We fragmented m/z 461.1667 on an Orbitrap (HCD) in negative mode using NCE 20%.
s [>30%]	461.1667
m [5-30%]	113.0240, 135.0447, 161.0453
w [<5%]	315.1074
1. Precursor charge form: [M-H]-
2. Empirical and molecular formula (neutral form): C20H30O12
3. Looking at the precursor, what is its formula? C20H29O12-
4. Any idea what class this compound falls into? Organooxygen compounds
5. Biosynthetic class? Shikimates and Phenylpropanoids > Phenylethanoids (C6-C2) > Phenylethanoids
6. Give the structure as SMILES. CC1OC(OC2C(O)C(CO)OC(OCCc3ccc(O)c(O)c3)C2O)C(O)C(O)C1O
7. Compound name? Verbasoside
8. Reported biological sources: Rehmannia glutinosa, Barleria strigosa and others
